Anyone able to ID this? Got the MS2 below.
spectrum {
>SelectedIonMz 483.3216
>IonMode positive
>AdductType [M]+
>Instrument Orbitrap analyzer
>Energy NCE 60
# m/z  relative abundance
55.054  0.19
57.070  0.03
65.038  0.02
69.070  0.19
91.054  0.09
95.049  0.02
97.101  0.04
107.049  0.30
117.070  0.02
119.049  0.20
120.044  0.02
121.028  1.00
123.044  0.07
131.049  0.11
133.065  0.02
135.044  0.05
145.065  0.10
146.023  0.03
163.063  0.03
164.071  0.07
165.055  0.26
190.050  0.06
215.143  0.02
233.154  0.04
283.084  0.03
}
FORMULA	C29H43N2O4+
GROUPS	ester; amide; quaternary ammonium; benzene ring; long alkyl chain
SMILES	CCCCCCCCOc1ccccc1C(=O)Nc1ccc(C(=O)OCC[N+](C)(CC)CC)cc1
NAME	Otilonium
